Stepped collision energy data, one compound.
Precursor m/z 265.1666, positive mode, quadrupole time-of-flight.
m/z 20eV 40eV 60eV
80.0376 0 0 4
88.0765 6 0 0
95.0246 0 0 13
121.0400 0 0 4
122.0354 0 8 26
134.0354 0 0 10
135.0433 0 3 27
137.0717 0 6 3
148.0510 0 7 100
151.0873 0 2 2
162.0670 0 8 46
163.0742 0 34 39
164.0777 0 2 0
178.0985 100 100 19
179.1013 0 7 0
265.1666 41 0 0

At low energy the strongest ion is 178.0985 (C9H12N3O+), but at high energy 148.0510 (C7H6N3O+) outgrows it.
ADDUCT: [M+H]+
FRAGMENTS: 178.0985 C9H12N3O+, 162.0670 C8H8N3O+, 148.0510 C7H6N3O+, 122.0354 C5H4N3O+, 95.0246 C4H3N2O+
FORMULA: C13H20N4O2
NAME: N-(2-tert-butylpyrimidin-5-yl)morpholine-4-carboxamide
SMILES: CC(C)(C)c1ncc(NC(=O)N2CCOCC2)cn1
